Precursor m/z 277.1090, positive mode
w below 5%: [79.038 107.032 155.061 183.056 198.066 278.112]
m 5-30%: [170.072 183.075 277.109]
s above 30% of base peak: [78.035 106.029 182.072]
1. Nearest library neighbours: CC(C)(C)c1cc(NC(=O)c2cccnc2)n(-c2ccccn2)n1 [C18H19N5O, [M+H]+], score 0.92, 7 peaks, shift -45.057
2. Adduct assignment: [M+H]+
3. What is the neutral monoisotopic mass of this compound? 276.1011
4. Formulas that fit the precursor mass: C16H12N4O (+2.2 ppm), C8H13F5N4O (+2.8 ppm), C9H9FN10 (+7.8 ppm), C12H18ClFN2O2 (-8.5 ppm); 26 CHNOPSFCl formulas within 10 ppm
5. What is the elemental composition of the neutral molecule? C16H12N4O
6. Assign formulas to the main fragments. 182.072 C11H8N3+, 170.072 C10H8N3+, 106.029 C6H4NO+, 78.035 C5H4N+
7. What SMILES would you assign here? O=C(c1cccnc1)N(c1ccccn1)c1ccccn1
8. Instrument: Bruker timsTOF Pro 2
9. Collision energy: stepped 20/40/60 eV
10. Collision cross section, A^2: 159.2
